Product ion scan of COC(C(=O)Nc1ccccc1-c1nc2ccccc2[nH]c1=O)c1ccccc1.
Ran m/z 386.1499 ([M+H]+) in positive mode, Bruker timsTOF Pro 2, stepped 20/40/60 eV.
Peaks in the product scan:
121.066 25 "C8H9O+" | 180.081 19 "C13H10N+" | 193.088 7 |
248.082 7 "C15H10N3O+" | 276.077 7 "C16H10N3O2+" | 296.119 8 |
298.134 17 | 308.119 11 "C21H14N3+" | 324.113 7 "C21H14N3O+" |
325.121 7 | 326.129 100 "C21H16N3O+" | 354.124 57 "C22H16N3O2+"
